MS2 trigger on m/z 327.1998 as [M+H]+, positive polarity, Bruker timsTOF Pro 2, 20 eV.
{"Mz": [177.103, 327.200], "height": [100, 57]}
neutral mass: 326.1918
fragments: 177.103 C10H13N2O+
formula: C16H24F2N4O
rdbe: 6
smiles: CCN(CC)c1ccc(C(=O)NCC2CCNCC2(F)F)cn1
